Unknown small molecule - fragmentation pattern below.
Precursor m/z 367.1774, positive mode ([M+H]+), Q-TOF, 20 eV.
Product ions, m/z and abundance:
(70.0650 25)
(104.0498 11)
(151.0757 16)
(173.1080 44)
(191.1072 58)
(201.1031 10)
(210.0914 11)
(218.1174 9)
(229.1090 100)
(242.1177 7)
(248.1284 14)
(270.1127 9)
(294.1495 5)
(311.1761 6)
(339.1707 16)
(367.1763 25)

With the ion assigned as [M+H]+, the free molecule has mass 367.1774 - 1.0073 = 366.1701.
Within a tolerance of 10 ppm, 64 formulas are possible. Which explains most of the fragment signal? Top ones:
C13H22N10OS +0.7 ppm, 100%
C20H22N4O3 +2.5 ppm, 100%
C10H20F2N10O3 +3.6 ppm, 100%
C14H23N8O2P +5.4 ppm, 100%
Fragment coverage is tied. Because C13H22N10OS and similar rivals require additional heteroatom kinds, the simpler C20H22N4O3 is chosen (+2.5 ppm; RDBE 12).
Proposed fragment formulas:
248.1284 C14H18NO3+, loss of C6H5N3
229.1090 C12H13N4O+, loss of C8H10O2
191.1072 C12H15O2+, loss of C8H8N4O
151.0757 C9H11O2+, loss of C11H12N4O
70.0650 C4H8N+, loss of C16H15N3O3; pyrrolinium (proline/pyrrolidine immonium)
Formula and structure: C20H22N4O3; COc1ccc(C2CCCN2C(=O)Cn2nnc3ccccc32)c(OC)c1
